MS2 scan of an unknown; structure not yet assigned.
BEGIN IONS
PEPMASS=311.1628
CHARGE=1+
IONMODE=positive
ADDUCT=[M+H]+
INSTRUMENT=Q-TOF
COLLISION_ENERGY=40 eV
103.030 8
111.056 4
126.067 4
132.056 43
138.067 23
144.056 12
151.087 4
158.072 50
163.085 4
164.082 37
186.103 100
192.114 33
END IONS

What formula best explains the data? C16H18N6O. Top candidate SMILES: Cn1ccnc(N2CCCC(Nc3ccc(C#N)cn3)C2)c1=O.
